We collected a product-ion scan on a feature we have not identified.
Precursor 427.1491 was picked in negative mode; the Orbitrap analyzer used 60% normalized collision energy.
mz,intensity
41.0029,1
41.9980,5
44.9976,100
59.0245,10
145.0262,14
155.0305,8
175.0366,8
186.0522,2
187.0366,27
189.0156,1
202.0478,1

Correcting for [M+HCOO]-, the parent compound comes out at 427.1491 - 44.9982 = 382.1509 Da.
5 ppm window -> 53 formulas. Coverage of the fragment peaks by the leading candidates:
C14H19FN8O4 -1.1 ppm, 100%
C19H21F3N2O3 +1.2 ppm, 99%
C15H20F2N8S +2.4 ppm, 100%
C15H23N6O4P -2.5 ppm, 100%
No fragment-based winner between C19H21F3N2O3 and C14H19FN8O4; C19H21F3N2O3 is assigned (+1.2 ppm, RDBE 9).
Peak-by-peak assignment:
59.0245 CH3N2O-, loss of C19H19F3O4
41.9980 CNO-, loss of C19H22F3NO4; cyanate
Matched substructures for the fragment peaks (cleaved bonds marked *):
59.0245 *NC(=O)N*
Output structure OC(CNC(=O)NCCc1ccc(OC)cc1)c1ccc(C(F)(F)F)cc1, formula C19H21F3N2O3.
